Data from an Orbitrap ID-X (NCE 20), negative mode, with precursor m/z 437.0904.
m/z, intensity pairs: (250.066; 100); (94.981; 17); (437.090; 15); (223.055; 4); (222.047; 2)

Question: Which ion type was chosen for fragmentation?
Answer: [M-H]-
Question: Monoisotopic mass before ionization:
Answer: 438.0973
Question: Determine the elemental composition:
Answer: C19H17F3N4O3S
Question: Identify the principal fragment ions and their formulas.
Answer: 250.066 C11H12N3O2S-
Question: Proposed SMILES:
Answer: C1CC1CN1C(=O)CSc2cnn(CC(=O)Nc3ccccc3C(F)(F)F)c(=O)c21
